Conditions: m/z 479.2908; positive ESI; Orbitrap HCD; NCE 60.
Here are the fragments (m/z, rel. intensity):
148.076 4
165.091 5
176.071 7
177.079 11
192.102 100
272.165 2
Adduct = [M+H]+
Formula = C29H38N2O4
Class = Organoheterocyclic compounds / Tetrahydroisoquinolines
Smiles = CCC1=C(CC2NCCc3cc(OC)c(OC)cc32)CC2c3cc(OC)c(OC)cc3CCN2C1
Name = Dehydroemetine
